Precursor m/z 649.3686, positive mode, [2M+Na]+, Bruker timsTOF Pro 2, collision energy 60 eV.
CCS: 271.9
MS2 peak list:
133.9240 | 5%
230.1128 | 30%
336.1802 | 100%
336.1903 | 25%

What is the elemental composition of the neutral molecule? C17H23N5O. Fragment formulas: 336.1802 C17H23N5NaO+.
